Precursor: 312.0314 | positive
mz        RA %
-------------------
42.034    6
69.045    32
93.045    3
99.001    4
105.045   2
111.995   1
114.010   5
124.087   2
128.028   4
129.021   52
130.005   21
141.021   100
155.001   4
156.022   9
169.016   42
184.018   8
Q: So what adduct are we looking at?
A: [M+H]+
Q: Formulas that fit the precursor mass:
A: C9H3F6N5O (-0.2 ppm), C10H10N5O3PS (-0.2 ppm), C10H12Cl2FN3O3 (+0.5 ppm), C11H10ClN5O2S (-0.8 ppm), C12H11ClN3O3P (+4.7 ppm); 38 CHNOPSFCl formulas within 5 ppm
Q: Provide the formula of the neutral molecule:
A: C11H10ClN5O2S
Q: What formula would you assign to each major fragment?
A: 169.016 C7H6ClN2O+, 141.021 C6H6ClN2+, 129.021 C5H6ClN2+
Q: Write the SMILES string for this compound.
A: Cc1n[nH]c(SCC(=O)Nc2ccc(Cl)cn2)nc1=O
Q: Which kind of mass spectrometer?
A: Orbitrap ID-X
Q: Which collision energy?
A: NCE 60%
